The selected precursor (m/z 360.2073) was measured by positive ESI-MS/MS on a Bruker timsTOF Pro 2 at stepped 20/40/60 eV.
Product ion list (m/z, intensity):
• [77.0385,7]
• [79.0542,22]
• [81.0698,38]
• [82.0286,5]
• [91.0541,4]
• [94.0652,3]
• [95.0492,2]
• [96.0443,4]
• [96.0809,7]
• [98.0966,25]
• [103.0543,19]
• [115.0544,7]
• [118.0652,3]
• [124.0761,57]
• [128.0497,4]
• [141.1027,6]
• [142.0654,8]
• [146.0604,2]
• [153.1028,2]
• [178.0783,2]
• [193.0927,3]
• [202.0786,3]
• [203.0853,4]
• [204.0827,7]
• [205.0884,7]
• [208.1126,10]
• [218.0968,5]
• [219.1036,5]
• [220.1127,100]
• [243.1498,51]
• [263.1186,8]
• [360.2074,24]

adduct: [M+H]+
formula: C23H25N3O
smiles: O=C(NCC(c1ccccc1)c1c[nH]c2ccccc12)N1CCC2(CC2)C1
